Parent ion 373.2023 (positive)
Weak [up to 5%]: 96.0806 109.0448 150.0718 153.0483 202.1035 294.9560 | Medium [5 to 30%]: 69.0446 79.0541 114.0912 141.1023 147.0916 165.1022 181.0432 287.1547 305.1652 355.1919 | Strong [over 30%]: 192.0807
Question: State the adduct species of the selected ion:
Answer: [M+H]+
Question: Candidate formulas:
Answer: C23H24N4O (0.0 ppm), C12H29FN6O4S (-1.3 ppm), C15H28N6O3S (+1.8 ppm), C12H27ClF2N8O (-3.8 ppm), C11H28N6O8 (-4.9 ppm); 34 CHNOPSFCl formulas within 5 ppm
Question: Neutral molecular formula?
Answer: C23H24N4O
Question: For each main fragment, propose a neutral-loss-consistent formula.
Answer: 355.1919 C23H23N4+; 305.1652 C20H21N2O+; 287.1547 C20H19N2+; 192.0807 C14H10N+; 147.0916 C9H11N2+; 114.0912 C6H12NO+; 79.0541 C6H7+; 69.0446 C3H5N2+
Question: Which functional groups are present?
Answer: alcohol; secondary amine; nitrile; benzene ring; pyrazole
Question: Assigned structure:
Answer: N#Cc1ccccc1-c1ccc(CNC2CC(Cn3cccn3)CC2O)cc1
Question: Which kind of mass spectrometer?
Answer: Orbitrap ID-X
Question: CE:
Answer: NCE 30%
